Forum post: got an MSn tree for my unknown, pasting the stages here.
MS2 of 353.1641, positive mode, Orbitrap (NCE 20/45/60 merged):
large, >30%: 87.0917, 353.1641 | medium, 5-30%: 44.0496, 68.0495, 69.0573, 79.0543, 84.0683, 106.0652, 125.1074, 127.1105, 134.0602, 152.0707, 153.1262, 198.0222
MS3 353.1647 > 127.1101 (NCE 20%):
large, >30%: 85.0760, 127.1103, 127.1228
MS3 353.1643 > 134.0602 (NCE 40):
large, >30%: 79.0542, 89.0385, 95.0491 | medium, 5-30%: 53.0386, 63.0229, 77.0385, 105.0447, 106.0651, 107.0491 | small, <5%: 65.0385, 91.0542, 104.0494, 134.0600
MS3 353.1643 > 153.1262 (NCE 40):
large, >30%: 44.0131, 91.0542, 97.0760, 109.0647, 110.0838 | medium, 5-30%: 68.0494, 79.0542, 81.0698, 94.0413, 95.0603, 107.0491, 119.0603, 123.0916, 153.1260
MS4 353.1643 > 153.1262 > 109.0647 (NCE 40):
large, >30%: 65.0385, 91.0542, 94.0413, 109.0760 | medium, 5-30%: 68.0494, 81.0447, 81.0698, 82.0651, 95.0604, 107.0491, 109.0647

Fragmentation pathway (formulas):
C16H25N4O3S+ -(C10H12NO3S)-> C6H13N3+
C16H25N4O3S+ -(C8H17N3O2S)-> C8H8NO+
C16H25N4O3S+ -(C8H10NO3S)-> C8H15N3+
Adduct: [M+H]+
Formula: C16H24N4O3S
Smiles: Cc1ccc(S(=O)(=O)N2CCC(N3CCNCC3)C2)cc1C(N)=O
